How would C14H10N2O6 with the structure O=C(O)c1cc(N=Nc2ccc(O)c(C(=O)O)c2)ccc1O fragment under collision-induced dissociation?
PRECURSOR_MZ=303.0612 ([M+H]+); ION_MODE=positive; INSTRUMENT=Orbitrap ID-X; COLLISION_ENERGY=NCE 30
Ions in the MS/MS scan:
low:
134.0232 [C7H4NO2+]	211.0495 [C12H7N2O2+]	239.0436 [C13H7N2O3+]	256.0363	274.0464
mid:
119.0123 [C7H3O2+]	137.0229 [C7H5O3+]	165.0291 [C7H5N2O3+]
high:
267.0393 [C14H7N2O4+]	285.0502 [C14H9N2O5+]	303.0610 [C14H11N2O6+]
